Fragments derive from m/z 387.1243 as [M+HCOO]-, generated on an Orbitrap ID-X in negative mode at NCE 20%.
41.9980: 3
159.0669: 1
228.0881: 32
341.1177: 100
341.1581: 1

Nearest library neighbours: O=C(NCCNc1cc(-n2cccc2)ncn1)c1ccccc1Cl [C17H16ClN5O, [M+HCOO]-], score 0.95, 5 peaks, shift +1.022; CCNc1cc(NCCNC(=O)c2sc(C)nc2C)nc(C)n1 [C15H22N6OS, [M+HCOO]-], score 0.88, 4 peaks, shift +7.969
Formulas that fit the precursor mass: C12H23FN2O6S (0.0 ppm), C16H18N6OS (-0.5 ppm), C8H20ClFN10S (-1.4 ppm), C17H19N4O2P (+4.5 ppm); 37 CHNOPSFCl formulas within 5 ppm
Which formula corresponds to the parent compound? C16H18N6OS
Precursor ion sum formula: C17H19N6O3S-
Losses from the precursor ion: CH2O2 (formic acid from the adduct) to 341.1177
Anything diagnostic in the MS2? 41.9980 = cyanate
Which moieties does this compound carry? amide; thiazole; pyrimidine
Connectivity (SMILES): Cc1nc(C)c(C(=O)NCCNc2cc(-n3cccc3)ncn2)s1
